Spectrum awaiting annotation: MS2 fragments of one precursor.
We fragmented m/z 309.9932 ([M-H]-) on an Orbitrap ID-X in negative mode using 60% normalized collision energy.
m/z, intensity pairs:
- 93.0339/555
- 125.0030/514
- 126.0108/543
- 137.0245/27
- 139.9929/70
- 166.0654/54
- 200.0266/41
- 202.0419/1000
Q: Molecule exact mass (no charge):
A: 311.0019
Q: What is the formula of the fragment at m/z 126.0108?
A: C6H5ClN-
Q: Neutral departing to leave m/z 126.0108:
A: C7H4O4S
Q: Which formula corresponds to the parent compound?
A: C13H10ClNO4S
Q: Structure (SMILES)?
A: O=C(O)c1ccc(S(=O)(=O)Nc2ccc(Cl)cc2)cc1
